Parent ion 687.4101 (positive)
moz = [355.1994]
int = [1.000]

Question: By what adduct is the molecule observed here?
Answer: [2M+Na]+
Question: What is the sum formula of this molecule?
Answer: C19H28N2O3
Question: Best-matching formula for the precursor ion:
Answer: C38H56N4NaO6+
Question: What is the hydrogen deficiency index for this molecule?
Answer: 7
Question: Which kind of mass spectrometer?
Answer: Bruker timsTOF Pro 2
Question: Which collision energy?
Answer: 20/40/60 eV combined
Question: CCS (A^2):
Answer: 277.7
